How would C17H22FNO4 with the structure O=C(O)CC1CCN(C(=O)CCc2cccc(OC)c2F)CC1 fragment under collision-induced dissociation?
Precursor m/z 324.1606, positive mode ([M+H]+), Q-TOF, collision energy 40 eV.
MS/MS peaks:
153.0717 <100.0>
82.0656 <90.5>
139.0559 <85.2>
144.1024 <82.2>
126.0920 <55.3>
83.0494 <14.2>
138.0480 <12.3>
103.0546 <6.9>
81.0703 <6.5>
85.0654 <6.2>
109.0452 <4.9>
98.0970 <3.6>
152.0717 <3.3>
128.0716 <3.0>
124.0756 <3.0>
80.0501 <2.9>
